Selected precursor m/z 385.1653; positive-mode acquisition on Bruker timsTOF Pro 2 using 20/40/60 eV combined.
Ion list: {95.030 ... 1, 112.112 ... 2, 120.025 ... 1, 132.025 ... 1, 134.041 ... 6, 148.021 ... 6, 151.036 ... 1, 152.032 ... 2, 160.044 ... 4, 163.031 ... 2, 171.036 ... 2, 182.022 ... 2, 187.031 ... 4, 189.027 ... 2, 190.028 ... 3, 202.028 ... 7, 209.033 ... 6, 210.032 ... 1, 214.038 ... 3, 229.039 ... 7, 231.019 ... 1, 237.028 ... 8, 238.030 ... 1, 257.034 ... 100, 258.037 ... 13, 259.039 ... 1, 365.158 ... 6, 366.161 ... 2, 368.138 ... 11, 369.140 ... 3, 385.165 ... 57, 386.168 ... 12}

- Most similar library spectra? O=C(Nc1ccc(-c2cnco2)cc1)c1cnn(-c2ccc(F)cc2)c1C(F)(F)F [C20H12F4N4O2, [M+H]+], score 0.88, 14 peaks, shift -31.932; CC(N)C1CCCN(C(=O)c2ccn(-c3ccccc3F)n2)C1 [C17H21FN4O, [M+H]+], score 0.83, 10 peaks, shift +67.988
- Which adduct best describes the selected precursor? [M+H]+
- So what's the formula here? C18H20F4N4O
- Deduced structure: CC1(CN)CCN(C(=O)c2cnn(-c3ccccc3F)c2C(F)(F)F)CC1
